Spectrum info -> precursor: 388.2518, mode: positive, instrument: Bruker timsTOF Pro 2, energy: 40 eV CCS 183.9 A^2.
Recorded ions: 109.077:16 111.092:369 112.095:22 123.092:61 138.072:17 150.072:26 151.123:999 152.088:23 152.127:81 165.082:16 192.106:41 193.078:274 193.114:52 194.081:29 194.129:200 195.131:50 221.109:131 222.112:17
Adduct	[M+H]+
Formula	C21H30FN5O
Smiles	CCC(NC(=O)N1CCCN(c2ccccc2F)CC1)c1c(C)nn(C)c1C
